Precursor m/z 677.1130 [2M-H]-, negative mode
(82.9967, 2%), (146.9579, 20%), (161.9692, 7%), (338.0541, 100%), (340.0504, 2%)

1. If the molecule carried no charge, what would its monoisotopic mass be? 339.0599
2. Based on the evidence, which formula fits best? C15H17NO4S2
3. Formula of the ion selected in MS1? C30H33N2O8S4-
4. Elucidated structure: Cc1cc(C)cc(CC(NS(=O)(=O)c2ccsc2)C(=O)O)c1
5. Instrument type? Bruker timsTOF Pro 2
6. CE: 20/40/60 eV combined
7. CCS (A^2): 243.8
